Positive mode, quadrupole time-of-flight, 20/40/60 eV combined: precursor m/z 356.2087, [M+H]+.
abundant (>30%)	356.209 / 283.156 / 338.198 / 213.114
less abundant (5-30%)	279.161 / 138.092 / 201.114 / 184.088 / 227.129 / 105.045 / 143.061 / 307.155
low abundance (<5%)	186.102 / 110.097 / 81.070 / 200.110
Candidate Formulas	C19H25N5O2 (+1.7 ppm), C16H29ClF3N3 (+3.4 ppm), C18H30ClN3O2 (-3.5 ppm); 34 CHNOPSFCl formulas within 10 ppm
Formula	C19H25N5O2
Fragments	338.198 C19H24N5O+; 283.156 C16H19N4O+; 279.161 C17H19N4+; 227.129 C13H15N4+; 213.114 C12H13N4+; 201.114 C11H13N4+; 184.088 C11H10N3+; 138.092 C8H12NO+
Groups	amide, alcohol, pyridine, piperidine, pyrimidine
Smiles	O=C(CC1(O)CCCN(c2nc(-c3cccnc3)nc(C)c2C)C1)NC
